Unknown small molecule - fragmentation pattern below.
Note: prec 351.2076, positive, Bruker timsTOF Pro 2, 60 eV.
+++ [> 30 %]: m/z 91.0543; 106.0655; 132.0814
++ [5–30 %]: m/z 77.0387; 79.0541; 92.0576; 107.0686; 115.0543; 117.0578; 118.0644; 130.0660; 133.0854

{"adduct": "[M+H]+", "formula": "C22H26N2O2", "smiles": "O=C1Nc2ccccc2CCC1N1CCC(COCc2ccccc2)C1"}
